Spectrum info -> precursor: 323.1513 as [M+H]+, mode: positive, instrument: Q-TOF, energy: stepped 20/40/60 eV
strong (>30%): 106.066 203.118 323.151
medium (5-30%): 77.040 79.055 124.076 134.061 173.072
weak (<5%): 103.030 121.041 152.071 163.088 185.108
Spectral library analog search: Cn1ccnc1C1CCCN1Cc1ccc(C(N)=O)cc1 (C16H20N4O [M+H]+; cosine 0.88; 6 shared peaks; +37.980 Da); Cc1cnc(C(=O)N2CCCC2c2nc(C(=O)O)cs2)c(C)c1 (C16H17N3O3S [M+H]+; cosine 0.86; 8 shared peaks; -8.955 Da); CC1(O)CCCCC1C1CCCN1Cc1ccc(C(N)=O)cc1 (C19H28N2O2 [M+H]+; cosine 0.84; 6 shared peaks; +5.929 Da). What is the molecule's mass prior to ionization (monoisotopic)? 322.1430. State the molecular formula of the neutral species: C18H18N4O2. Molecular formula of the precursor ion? C18H19N4O2+. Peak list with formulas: 203.118 C12H15N2O+; 134.061 C8H8NO+; 106.066 C7H8N+. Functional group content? amide; nitrile; pyridine; pyrrolidine. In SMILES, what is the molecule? CCc1ccnc(C(=O)N2CCC(Oc3ccc(C#N)cn3)C2)c1.
